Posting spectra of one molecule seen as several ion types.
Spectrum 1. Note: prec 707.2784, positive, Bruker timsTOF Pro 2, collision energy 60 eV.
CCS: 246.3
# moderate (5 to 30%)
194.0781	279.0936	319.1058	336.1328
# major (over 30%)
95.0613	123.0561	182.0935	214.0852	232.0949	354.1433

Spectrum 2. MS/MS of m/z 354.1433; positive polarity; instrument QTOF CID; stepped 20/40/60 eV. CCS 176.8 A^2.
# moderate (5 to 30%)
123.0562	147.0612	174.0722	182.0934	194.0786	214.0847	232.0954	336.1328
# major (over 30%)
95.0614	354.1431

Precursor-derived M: 353.1356 from 707.2784 as [2M+H]+, 353.1360 from 354.1433 as [M+H]+.
Which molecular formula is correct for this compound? C17H18F3N3O2
What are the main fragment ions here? from the [2M+H]+ precursor, 319.1058 C17H14F3N2O+; 232.0949 C11H13F3NO+; 194.0781 C11H10F2N+
Identify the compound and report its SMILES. Cc1cc(CC(=O)N2CC(O)CC2c2ccccc2C(F)(F)F)n[nH]1
